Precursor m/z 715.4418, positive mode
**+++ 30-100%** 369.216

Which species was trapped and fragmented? [2M+Na]+
Based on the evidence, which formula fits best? C20H30N2O3
MS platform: Bruker timsTOF Pro 2
Energy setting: 40 eV
CCS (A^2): 267.5
